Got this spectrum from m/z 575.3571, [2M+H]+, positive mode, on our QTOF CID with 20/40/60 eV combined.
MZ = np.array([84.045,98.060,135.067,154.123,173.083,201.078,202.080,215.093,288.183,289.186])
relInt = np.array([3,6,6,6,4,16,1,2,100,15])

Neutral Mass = 287.1746
Formula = C15H21N5O
Fragments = 288.183 C15H22N5O+; 201.078 C10H9N4O+; 154.123 C9H16NO+; 135.067 C6H7N4+; 98.060 C5H8NO+
Smiles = Cc1cc(C#N)nc(NC2CCC(=O)NC2C(C)(C)C)n1
